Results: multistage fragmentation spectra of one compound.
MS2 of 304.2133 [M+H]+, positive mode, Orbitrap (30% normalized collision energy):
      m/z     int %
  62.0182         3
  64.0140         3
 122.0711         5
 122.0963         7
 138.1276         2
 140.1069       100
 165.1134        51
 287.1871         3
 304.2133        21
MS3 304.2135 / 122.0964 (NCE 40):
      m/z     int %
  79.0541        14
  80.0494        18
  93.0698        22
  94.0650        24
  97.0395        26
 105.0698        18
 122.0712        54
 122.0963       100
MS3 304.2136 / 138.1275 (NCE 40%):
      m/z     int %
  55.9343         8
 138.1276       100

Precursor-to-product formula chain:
C16H26N5O+, minus C8H14N4O gives C8H12N+
C16H26N5O+, minus C7H10N4O gives C9H16N+
What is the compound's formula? C16H25N5O. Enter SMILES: O=C(CCC1CCNCC1)N1CCN(c2cnccn2)CC1.
